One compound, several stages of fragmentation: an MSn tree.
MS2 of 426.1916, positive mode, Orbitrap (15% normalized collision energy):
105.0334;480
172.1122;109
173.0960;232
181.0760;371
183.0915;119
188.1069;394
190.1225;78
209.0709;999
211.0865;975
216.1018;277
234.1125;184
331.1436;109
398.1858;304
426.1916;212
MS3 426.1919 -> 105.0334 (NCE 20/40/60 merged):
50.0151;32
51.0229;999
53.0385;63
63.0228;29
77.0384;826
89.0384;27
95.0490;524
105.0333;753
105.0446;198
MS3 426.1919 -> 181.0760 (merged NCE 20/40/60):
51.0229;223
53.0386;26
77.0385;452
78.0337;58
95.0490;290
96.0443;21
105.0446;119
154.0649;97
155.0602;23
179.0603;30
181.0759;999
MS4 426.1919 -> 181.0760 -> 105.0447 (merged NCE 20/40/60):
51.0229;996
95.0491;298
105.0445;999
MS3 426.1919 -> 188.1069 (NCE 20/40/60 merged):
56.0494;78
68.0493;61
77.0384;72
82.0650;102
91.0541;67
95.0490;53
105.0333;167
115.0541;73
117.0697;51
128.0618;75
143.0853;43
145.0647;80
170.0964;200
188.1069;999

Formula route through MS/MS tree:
C25H24N5O2+ -(C18H19N5O)-> C7H5O+
C25H24N5O2+ -(C13H10N4O)-> C12H14NO+
What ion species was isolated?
[M+H]+
From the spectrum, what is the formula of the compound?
C25H23N5O2
Assigned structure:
O=C(c1ccccc1)C1CCN(C(=O)c2nnn(-c3ccccc3)c2-n2cccc2)CC1
